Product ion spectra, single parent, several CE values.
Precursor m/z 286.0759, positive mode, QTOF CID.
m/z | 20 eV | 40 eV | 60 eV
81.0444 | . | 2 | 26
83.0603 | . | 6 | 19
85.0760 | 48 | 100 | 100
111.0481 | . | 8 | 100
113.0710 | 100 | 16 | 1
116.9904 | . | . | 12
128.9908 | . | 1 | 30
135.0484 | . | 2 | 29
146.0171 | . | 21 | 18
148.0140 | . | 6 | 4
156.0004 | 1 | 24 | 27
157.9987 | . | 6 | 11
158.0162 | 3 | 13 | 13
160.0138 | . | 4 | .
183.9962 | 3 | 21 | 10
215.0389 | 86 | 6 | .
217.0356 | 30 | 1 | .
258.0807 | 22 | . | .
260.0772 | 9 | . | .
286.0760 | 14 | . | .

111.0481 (C6H6FN+) becomes the base peak at high energy, while 113.0710 (C5H9N2O+) holds that role at low energy.
1. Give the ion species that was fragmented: [M+H]+
2. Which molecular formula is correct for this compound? C12H13ClFN3O2
3. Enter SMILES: CN1CC(C(=O)Nc2ccc(F)c(Cl)c2)NCC1=O
